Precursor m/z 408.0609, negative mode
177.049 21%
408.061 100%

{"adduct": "[M-H]-", "candidate_formulas": "C14H19NO11S (+0.7 ppm), C18H20ClN3O2S2 (-0.9 ppm), C12H17Cl2F4N5O2 (-3.3 ppm), C15H21ClFN3O3S2 (-3.7 ppm); 113 CHNOPSFCl formulas within 5 ppm", "formula": "C18H20ClN3O2S2", "fragments": "177.049 C9H9N2S-", "smiles": "Cc1nn(CCNS(=O)(=O)c2cccc(Cl)c2C)c(C)c1-c1ccsc1", "instrument": "Orbitrap ID-X", "collision_energy": "NCE 20"}
